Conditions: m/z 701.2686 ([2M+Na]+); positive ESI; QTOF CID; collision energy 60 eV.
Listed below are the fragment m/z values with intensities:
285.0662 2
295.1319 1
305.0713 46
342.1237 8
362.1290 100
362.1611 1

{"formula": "C16H19F2N3O3"}
